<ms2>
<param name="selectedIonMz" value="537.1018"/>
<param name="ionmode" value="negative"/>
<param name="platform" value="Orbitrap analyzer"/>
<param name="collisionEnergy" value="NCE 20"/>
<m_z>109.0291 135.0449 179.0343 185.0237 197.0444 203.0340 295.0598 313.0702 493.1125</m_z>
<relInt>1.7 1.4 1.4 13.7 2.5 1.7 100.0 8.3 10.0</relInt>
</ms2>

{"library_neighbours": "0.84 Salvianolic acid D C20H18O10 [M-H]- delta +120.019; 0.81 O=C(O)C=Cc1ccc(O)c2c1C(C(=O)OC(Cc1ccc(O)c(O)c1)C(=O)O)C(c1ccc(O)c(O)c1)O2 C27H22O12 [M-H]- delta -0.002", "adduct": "[M-H]-", "neutral_mass": "538.1111", "formula": "C27H22O12", "smiles": "O=C(C=Cc1ccc(O)c2c1C(C(=O)O)C(c1ccc(O)c(O)c1)O2)OC(Cc1ccc(O)c(O)c1)C(=O)O", "name": "Lithospermic acid"}
